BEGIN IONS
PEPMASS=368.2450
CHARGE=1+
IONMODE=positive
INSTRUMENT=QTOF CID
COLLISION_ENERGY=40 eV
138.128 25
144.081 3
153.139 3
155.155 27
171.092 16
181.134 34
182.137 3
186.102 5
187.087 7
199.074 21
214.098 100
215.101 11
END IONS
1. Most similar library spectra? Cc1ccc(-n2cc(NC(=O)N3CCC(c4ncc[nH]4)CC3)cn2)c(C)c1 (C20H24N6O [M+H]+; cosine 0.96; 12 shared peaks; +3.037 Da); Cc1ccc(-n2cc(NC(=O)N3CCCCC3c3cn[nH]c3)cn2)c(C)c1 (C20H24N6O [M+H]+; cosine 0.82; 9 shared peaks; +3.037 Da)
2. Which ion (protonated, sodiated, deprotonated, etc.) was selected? [M+H]+
3. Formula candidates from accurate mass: C21H29N5O (+1.4 ppm), C20H34ClN3O (-3.6 ppm), C17H37NO5S (-4.1 ppm), C16H29F4N5 (+4.9 ppm), C16H35FN3O3P (-6.2 ppm); 23 CHNOPSFCl formulas within 10 ppm
4. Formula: C21H29N5O
5. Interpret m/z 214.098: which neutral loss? C9H18N2
6. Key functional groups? secondary amine, urea, benzene ring, piperidine, pyrrolidine, pyrazole
7. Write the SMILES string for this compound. Cc1ccc(-n2cc(NC(=O)N3CCC(C4CCNC4)CC3)cn2)c(C)c1
8. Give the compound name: N-[1-(2,4-dimethylphenyl)-1H-pyrazol-4-yl]-4-(pyrrolidin-3-yl)piperidine-1-carboxamide
